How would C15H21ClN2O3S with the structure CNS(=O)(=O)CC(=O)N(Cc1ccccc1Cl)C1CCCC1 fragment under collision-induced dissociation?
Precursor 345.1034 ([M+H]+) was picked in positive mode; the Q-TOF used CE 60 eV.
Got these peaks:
ABUNDANT | 125.0157 [C7H6Cl+]
LESS ABUNDANT | 89.0389 [C7H5+] 99.0000
